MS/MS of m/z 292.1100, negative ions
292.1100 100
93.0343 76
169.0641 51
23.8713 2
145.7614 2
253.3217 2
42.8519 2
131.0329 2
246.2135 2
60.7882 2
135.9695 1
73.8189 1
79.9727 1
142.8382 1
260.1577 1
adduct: [M-H]-
candidate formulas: C11H21Cl2N5 (-0.4 ppm), C10H20F4NO2P (+1.7 ppm), C9H17ClFN7O (+1.9 ppm), C17H15N3O2 (+2.9 ppm), C9H20ClN7S (-5.7 ppm); 27 CHNOPSFCl formulas within 10 ppm
formula: C17H15N3O2
precursor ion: C17H14N3O2-
fragments: 169.0641 C12H9O-, 93.0343 C6H5O-
rdbe: 12
smiles: Cn1cc(NC(=O)c2ccc(Oc3ccccc3)cc2)cn1
instrument: Bruker timsTOF Pro 2
collision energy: stepped 20/40/60 eV
ccs: 189.5
